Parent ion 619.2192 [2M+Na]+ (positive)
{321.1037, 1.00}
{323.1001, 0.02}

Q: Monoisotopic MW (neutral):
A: 298.1140
Q: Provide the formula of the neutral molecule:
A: C17H18N2OS
Q: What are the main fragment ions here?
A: 321.1037 C17H18N2NaOS+
Q: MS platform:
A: Bruker timsTOF Pro 2
Q: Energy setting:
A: 20 eV
Q: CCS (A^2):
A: 251.6
